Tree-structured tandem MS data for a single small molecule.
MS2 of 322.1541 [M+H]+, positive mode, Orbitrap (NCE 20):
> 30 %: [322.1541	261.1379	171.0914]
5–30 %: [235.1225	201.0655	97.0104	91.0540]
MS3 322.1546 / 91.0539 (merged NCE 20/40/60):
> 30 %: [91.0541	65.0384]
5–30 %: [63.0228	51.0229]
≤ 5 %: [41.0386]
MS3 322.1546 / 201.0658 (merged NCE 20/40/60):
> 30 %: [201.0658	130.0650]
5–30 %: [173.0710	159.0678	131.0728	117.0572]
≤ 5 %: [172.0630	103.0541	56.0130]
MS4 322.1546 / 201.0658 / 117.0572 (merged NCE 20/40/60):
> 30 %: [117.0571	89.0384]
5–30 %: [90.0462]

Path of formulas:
C19H20N3O2+, minus C12H13N3O2 gives C7H7+
C19H20N3O2+, minus C8H11N gives C11H9N2O2+, minus C3H2NO2 gives C8H7N+
1. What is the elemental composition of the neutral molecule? C19H19N3O2
2. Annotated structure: CC(NC(=O)OCc1ccccc1)c1ncc(-c2ccccc2)[nH]1
